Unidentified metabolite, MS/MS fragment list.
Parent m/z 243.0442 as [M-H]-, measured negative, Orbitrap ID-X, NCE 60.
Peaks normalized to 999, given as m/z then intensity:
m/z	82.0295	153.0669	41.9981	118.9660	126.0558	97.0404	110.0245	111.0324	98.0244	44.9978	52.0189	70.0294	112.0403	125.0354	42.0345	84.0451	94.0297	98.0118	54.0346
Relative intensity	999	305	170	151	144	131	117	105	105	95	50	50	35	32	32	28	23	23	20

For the [M-H]- case the neutral comes to 243.0442 + 1.0073 = 244.0515 Da.
Tolerance 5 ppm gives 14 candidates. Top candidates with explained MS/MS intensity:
C9H12N2O4S -1.2 ppm, 94%
C7H6F2N6O2 -2.3 ppm, 76%
C6H10F2N2O6 +3.2 ppm, 76%
C8H10FN4O2P -4.4 ppm, 94%
Parsimony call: C9H12N2O4S (-1.2 ppm, RDBE 5) beats C8H10FN4O2P, which covers the fragments equally but needs more heteroatom kinds.
Main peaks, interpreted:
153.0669 C7H9N2O2-, loss of C2H2O2S
126.0558 C6H8NO2-, loss of C3H3NO2S
111.0324 C5H5NO2-, loss of C4H6NO2S
110.0245 C5H4NO2-, loss of C4H7NO2S
97.0404 C4H5N2O-, loss of C5H6O3S
82.0295 C4H4NO-, loss of C5H7NO3S
41.9981 CNO-, loss of C8H11NO3S; cyanate
Portions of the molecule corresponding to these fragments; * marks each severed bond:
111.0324 *C(=O)C1CCC(=O)N1
110.0245 *C(=O)C1CCC(=O)N1
82.0295 *C1CCC(=O)N1
Hit: Pidotimod, C9H12N2O4S, O=C1CCC(C(=O)N2CSCC2C(=O)O)N1
